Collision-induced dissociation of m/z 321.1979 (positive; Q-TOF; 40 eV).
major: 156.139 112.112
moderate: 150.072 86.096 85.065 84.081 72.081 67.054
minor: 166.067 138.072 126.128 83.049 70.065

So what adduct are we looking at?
[M+H]+
Molecular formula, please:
C18H25FN2O2
2D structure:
CC(C)C(NC1CCOCC1)C(=O)N1CCc2ccc(F)cc21
